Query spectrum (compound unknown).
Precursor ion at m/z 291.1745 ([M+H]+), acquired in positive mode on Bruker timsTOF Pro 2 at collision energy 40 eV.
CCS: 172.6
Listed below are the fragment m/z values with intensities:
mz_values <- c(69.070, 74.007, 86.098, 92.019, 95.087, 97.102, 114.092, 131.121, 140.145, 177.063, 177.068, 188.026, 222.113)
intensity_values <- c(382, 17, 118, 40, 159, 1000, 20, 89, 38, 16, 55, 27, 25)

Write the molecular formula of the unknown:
C13H26N2O3S
Predicted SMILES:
C1CCCC(CS(=O)(=O)NC(C)C(=O)NCCC)C1
